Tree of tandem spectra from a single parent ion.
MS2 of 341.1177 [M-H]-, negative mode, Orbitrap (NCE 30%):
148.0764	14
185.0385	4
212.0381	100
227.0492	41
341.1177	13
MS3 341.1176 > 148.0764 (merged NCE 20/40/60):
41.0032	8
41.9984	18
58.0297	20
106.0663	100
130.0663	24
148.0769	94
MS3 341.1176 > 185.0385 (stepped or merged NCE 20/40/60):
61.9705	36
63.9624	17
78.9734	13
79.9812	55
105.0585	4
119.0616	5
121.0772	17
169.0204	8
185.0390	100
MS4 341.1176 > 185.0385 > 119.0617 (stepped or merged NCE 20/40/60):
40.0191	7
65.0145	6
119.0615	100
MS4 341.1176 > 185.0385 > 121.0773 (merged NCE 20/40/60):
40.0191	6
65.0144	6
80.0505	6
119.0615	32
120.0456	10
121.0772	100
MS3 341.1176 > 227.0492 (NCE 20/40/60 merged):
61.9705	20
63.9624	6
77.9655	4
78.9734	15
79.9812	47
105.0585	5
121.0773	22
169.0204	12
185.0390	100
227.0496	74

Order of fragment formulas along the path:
C15H21N2O5S- -(C6H11NO4S)-> C9H10NO-
C15H21N2O5S- -(C8H12O3)-> C7H9N2O2S-
C15H21N2O5S- -(C6H10O2)-> C9H11N2O3S-
Which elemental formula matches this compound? C15H22N2O5S
Which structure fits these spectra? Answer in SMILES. c1(S(=O)(=O)NC(CC(C)C)C(=O)O)ccc(C)c(NC(C)=O)c1
Chemical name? 2-(3-acetamido-4-methylbenzenesulfonamido)-4-methylpentanoic acid
